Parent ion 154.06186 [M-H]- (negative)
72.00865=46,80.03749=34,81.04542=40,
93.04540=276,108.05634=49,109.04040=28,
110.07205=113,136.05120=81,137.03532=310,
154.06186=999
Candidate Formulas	C6H9N3O2 (-2.2 ppm)
Formula	C6H9N3O2
Np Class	Amino acids and Peptides / Small peptides
Smiles	NC(Cc1cnc[nH]1)C(=O)O
Name	L-histidine
Reported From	Caenorhabditis elegans, Phaseolus vulgaris and others
Instrument	Orbitrap ID-X
Collision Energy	NCE 20
